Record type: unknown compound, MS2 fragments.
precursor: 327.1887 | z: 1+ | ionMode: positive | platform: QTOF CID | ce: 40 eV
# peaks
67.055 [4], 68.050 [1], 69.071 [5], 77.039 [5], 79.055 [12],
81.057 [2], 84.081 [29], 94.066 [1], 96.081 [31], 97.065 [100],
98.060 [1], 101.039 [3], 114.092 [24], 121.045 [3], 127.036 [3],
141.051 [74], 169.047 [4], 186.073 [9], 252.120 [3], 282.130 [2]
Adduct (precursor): [M+H]+. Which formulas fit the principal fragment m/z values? 186.073 C9H10F2NO+; 141.051 C8H7F2+; 114.092 C6H12NO+; 97.065 C6H9O+; 96.081 C6H10N+; 84.081 C5H10N+; 79.055 C6H7+; 69.071 C5H9+. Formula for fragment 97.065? C6H9O+. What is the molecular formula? C17H24F2N2O2. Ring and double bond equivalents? 6. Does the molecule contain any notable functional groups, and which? amide, tertiary amine, benzene ring, aryl fluoride. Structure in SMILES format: C(CC(=O)NCC1(N(C)C)CCOCC1)c1cccc(F)c1F.
